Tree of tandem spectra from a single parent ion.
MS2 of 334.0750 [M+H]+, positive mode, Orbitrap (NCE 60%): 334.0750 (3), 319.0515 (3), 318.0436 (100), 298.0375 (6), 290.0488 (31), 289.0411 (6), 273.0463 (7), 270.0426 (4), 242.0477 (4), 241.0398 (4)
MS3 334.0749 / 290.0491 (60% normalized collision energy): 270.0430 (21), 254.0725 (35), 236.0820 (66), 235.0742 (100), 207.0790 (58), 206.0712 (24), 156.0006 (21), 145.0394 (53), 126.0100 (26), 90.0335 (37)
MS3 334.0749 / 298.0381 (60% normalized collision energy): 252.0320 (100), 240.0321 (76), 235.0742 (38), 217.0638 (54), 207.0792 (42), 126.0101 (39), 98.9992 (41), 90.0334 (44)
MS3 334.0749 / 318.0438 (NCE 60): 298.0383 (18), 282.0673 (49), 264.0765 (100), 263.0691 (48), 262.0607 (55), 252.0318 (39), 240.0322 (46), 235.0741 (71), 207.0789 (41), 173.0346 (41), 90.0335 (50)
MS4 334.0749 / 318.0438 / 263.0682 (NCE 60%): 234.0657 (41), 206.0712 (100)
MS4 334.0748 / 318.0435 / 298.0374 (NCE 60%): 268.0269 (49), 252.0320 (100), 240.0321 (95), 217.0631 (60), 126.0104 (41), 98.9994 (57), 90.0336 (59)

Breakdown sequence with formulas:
C16H14ClFN3O2+, minus C2H4O gives C14H10ClFN3O+
C16H14ClFN3O2+, minus CH5F gives C15H9ClN3O2+
C16H14ClFN3O2+, minus CH4 gives C15H10ClFN3O2+, minus ClFH gives C15H9N3O2+
C16H14ClFN3O2+, minus CH4 gives C15H10ClFN3O2+, minus FH gives C15H9ClN3O2+
Question: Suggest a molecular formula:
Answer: C16H13ClFN3O2
Question: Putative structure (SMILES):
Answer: COc1cc2ncnc(Nc3ccc(Cl)cc3F)c2cc1OC
